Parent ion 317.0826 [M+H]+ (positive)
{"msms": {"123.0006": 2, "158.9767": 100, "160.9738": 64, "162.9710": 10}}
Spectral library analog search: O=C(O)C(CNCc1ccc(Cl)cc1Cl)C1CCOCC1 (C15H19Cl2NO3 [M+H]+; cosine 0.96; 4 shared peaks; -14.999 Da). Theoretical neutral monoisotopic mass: 316.0745. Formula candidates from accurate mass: C10H13FN6O3S (-0.2 ppm), C11H19Cl2FN2O3 (-1.1 ppm), C14H18Cl2N2O2 (+2.5 ppm), C9H16Cl2F2N6 (-9.0 ppm); 73 CHNOPSFCl formulas within 10 ppm. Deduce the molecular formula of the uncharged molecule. C14H18Cl2N2O2. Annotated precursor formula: C14H19Cl2N2O2+. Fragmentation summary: 158.9767 C7H5Cl2+. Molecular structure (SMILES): CN(Cc1cc(Cl)cc(Cl)c1)C(=O)NCC1CCOC1. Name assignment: 1-[(3,5-dichlorophenyl)methyl]-1-methyl-3-[(oxolan-3-yl)methyl]urea. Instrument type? Bruker timsTOF Pro 2. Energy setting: 40 eV. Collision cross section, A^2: 172.1.
